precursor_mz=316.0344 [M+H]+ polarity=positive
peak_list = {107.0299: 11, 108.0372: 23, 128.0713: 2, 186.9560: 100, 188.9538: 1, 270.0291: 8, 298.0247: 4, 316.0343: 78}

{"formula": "C13H15BrFNO2", "neutral_losses": "H2O (water) to 298.0247, CH2O2 (formic acid (or H2O + CO)) to 270.0291", "rdbe": "6", "smiles": "O=C(O)C1CCCN(Cc2cc(F)ccc2Br)C1", "instrument": "Bruker timsTOF Pro 2", "collision_energy": "20/40/60 eV combined", "ccs": "157.4"}
